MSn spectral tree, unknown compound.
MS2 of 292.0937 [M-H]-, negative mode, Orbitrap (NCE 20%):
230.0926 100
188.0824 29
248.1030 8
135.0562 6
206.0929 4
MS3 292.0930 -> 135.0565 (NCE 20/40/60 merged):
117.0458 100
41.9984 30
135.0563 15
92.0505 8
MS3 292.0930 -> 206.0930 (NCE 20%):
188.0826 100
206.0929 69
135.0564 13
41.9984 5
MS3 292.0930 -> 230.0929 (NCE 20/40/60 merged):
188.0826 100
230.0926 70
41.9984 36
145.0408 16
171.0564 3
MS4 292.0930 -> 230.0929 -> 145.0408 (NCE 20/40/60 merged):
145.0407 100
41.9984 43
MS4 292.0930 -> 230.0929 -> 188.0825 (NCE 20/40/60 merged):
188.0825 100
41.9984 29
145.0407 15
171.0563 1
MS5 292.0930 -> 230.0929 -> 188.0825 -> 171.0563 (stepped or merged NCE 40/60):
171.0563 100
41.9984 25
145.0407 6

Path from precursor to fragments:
C13H14N3O5- -(C6H7NO4)-> C7H7N2O-
C13H14N3O5- -(C3H2O3)-> C10H12N3O2-
C13H14N3O5- -(CH2O3)-> C12H12N3O2- -(C4H7NO)-> C8H5N2O-
C13H14N3O5- -(CH2O3)-> C12H12N3O2- -(C2H2O)-> C10H10N3O- -(H3N)-> C10H7N2O-
Composition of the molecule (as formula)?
C13H15N3O5
Superclass/class:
Benzene and substituted derivatives
Structural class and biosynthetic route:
Alkaloids / Anthranilic acid alkaloids / Anthranillic acid derivatives
Annotated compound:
3-[[1-(2-carbamoylanilino)-1-oxopropan-2-yl]amino]-3-oxopropanoic acid
Proposed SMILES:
CC(NC(=O)CC(=O)O)C(=O)Nc1ccccc1C(N)=O
Known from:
Penicillium chrysogenum
